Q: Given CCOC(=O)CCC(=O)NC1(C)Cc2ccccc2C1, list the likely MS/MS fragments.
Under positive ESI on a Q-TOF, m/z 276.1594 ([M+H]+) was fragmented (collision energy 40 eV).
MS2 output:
intense: 91.055,101.024,131.086. moderate: 73.029,100.040,116.062. faint: 72.045,115.054.
